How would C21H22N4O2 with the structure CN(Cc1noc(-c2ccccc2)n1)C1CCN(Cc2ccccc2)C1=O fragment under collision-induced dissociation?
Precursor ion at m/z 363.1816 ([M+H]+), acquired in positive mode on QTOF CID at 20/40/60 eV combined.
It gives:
m/z | I | Annotation
72.0818 | 5 | C4H10N+
91.0550 | 18 | C7H7+
189.1399 | 13 | C12H17N2+
217.1353 | 100 | C13H17N2O+
Ion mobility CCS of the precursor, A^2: 188.2
